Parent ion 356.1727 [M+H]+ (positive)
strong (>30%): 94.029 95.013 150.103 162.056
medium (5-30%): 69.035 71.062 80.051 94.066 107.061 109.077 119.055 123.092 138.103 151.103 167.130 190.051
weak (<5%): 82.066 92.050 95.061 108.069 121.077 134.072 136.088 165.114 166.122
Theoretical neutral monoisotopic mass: 355.1644
Provide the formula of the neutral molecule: C18H21N5O3
Annotated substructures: amide, furan, pyrimidine
Proposed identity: N-{[2-(dimethylamino)-6-methylpyrimidin-4-yl]methyl}-2-[2-(furan-2-yl)-5-methyl-1,3-oxazol-4-yl]acetamide
Give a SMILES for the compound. c1(-c2nc(CC(=O)NCc3cc(C)nc(N(C)C)n3)c(C)o2)ccco1
Which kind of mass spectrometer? Bruker timsTOF Pro 2
Collision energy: 60 eV
Collision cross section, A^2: 188.2
